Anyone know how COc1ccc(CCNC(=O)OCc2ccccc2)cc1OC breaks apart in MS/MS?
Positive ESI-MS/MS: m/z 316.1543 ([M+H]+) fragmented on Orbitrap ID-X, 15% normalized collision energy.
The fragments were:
strong (>30%): 91.0540 255.1377
medium (5-30%): 165.0905 194.1175 223.1117 228.1145 238.1072 272.1646 298.1436
weak (<5%): 117.0696 151.0751 180.1016 192.1016 195.1166 240.1144
